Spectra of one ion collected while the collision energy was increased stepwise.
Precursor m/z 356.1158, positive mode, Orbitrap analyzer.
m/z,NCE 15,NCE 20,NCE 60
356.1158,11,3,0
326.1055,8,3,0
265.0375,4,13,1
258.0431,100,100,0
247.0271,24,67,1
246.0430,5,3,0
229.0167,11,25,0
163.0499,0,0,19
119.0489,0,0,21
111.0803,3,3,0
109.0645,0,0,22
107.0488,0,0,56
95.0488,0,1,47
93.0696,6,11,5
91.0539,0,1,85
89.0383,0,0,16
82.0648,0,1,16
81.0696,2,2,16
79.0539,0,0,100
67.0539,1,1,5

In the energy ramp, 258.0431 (C10H12NO5S+) starts as the base peak and 79.0539 (C6H7+) ends as it.
Identify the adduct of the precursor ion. [M+H]+
Suggest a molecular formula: C16H21NO6S
Structure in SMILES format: COc1ccc(CC(=O)O)cc1S(=O)(=O)N1CCC2(CCO2)CC1
